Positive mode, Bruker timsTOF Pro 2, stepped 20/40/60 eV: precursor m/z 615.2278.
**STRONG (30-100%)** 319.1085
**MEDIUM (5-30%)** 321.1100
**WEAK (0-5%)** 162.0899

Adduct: [2M+Na]+
Formula: C14H20N2O3S
Smiles: Cc1nc(C)c(C(=O)N2CCCCC2CCC(=O)O)s1
Name: 3-[1-(2,4-dimethyl-1,3-thiazole-5-carbonyl)piperidin-2-yl]propanoic acid
